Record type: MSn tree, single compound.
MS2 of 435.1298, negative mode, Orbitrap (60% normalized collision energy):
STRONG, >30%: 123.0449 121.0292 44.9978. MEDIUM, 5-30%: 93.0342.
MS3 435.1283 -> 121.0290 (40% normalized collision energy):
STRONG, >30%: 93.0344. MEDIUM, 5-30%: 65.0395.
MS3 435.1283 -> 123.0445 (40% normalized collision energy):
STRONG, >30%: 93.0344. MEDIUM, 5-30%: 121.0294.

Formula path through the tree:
C21H23O10- -(C14H18O8)-> C7H5O2-
C21H23O10- -(C14H16O8)-> C7H7O2-
Determine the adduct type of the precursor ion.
[M+HCOO]-
Proposed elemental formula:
C20H22O8
Class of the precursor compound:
Organic oxygen compounds > Organooxygen compounds > Carbohydrates and carbohydrate conjugates
npclassifier:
Shikimates and Phenylpropanoids / Phenolic acids (C6-C1)
Compound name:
Populin
In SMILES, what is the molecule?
O=C(OCC1OC(Oc2ccccc2CO)C(O)C(O)C1O)c1ccccc1
